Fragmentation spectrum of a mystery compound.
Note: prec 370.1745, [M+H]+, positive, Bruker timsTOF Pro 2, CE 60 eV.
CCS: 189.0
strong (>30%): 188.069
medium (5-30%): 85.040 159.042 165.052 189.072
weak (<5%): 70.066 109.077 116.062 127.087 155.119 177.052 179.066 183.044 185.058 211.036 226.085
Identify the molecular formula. C18H22F3N3O2
Give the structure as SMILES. CN1C(=O)CCC(C(=O)N2CCC(N)C2)C1c1ccc(C(F)(F)F)cc1
